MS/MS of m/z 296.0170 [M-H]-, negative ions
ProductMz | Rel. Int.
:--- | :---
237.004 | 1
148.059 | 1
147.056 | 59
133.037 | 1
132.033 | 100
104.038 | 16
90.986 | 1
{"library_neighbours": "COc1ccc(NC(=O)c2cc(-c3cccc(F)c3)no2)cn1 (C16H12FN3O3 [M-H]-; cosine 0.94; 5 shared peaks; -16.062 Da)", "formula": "C11H11N3O3S2", "smiles": "COc1cccc(Nc2nnc(SCC(=O)O)s2)c1", "name": "2-({5-[(3-methoxyphenyl)amino]-1,3,4-thiadiazol-2-yl}sulfanyl)acetic acid", "instrument": "Bruker timsTOF Pro 2", "collision_energy": "40 eV", "ccs": "165.5"}
